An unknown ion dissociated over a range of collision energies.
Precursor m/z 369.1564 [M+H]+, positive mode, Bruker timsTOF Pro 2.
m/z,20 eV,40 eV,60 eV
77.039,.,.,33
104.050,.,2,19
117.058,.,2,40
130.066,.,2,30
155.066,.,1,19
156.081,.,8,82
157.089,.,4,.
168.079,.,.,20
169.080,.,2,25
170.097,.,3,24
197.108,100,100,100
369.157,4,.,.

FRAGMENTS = 197.108 C13H13N2+; 104.050 C7H6N+; 77.039 C6H5+
FORMULA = C19H20N4O4
SMILES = O=C1NC(=O)C(CCC(=O)OCc2nn(-c3ccccc3)c3c2CCC3)N1
